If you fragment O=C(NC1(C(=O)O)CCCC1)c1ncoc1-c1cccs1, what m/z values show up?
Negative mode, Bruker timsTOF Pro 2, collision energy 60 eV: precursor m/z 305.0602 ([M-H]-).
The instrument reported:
81.9762(0.09)
87.0114(0.14)
88.0191(0.06)
90.0353(0.11) C6H4N-
94.9959(0.09)
120.9996(1.00) C6H3NS-
122.0069(0.65) C6H4NS-
150.0019(0.41) C7H4NOS-
CCS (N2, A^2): 176.0
